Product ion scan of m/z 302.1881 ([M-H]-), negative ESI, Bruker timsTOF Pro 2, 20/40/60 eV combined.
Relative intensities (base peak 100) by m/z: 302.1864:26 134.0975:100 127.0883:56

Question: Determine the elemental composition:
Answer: C17H25N3O2
Question: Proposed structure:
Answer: Cc1cc(C)c(NCC(=O)N(C)CC(=O)NC2CC2)c(C)c1
